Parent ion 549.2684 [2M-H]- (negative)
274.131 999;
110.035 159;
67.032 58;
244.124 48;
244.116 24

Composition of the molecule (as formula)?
C13H17N5O2
Calculated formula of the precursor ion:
C26H33N10O4-
Major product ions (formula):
274.131 C13H16N5O2-, 110.035 C4H4N3O-
Compound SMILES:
Cn1nccc1C1OCCC1CNC(=O)c1cc[nH]n1
Instrument:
Bruker timsTOF Pro 2
Which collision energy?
60 eV
Collision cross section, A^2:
230.0
